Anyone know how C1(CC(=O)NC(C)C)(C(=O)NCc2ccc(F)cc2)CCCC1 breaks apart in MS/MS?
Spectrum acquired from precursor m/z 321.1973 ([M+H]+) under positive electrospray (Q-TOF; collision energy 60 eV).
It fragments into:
> 30 % at m/z 109.0452 [C7H6F+].
5–30 % at m/z 83.0295; 83.0860 [C6H11+].
≤ 5 % at m/z 67.0549 [C5H7+]; 84.0812 [C5H10N+]; 126.0914 [C7H12NO+].
CCS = 181.7
